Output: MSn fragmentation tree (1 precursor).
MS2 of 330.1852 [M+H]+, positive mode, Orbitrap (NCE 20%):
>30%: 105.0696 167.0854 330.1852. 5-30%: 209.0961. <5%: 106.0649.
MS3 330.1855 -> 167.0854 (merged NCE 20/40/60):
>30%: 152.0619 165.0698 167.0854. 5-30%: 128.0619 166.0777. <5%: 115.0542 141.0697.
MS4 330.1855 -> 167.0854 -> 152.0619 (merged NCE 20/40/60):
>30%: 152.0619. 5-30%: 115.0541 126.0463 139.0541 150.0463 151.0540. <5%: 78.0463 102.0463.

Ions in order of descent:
C23H24NO+ -(C10H13NO)-> C13H11+ -(CH3)-> C12H8+
1. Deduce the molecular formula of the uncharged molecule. C23H23NO
2. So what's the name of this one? N-[(4-methylphenyl)methyl]-3,3-diphenylpropanamide
3. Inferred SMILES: Cc1ccc(CNC(=O)CC(c2ccccc2)c2ccccc2)cc1
